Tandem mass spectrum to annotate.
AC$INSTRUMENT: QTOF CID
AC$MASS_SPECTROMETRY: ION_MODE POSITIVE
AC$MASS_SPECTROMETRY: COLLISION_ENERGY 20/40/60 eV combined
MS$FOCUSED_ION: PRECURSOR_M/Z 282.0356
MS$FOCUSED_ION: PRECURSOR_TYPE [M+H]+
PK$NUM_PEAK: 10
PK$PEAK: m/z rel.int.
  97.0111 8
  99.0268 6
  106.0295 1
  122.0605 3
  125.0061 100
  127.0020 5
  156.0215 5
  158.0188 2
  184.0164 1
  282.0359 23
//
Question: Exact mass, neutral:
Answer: 281.0277
Question: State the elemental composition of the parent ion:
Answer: C13H13ClNO2S+
Question: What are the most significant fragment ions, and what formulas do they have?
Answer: 125.0061 C6H5OS+, 99.0268 C5H7S+, 97.0111 C5H5S+
Question: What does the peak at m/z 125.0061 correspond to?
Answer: C6H5OS+
Question: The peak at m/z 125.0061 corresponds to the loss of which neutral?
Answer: C7H8ClNO
Question: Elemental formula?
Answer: C13H12ClNO2S
Question: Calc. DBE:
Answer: 8
Question: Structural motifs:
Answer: amide, methoxy, benzene ring, thiophene, aryl chloride
Question: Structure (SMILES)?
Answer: COc1ccc(NC(=O)c2ccc(C)s2)cc1Cl
Question: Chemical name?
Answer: N-(3-chloro-4-methoxyphenyl)-5-methylthiophene-2-carboxamide
